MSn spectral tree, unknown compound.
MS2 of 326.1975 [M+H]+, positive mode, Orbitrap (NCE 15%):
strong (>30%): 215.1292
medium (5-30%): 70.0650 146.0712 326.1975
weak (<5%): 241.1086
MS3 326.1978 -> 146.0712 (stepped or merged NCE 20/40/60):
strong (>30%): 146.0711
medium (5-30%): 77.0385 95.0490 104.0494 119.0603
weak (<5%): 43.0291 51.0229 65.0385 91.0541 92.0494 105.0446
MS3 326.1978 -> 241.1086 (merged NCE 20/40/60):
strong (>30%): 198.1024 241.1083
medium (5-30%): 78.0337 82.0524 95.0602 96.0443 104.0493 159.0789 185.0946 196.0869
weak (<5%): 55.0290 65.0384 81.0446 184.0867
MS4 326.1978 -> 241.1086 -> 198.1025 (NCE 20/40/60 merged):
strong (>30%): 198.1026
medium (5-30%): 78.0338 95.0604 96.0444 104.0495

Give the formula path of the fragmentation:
C18H24N5O+ -(C10H16N2O)-> C8H8N3+
C18H24N5O+ -(C5H11N)-> C13H13N4O+ -(CHNO)-> C12H12N3+
Question: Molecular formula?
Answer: C18H23N5O
Question: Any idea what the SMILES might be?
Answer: O=C(NC1CCCC1)N1CCCC1c1nc(-c2ccccc2)n[nH]1
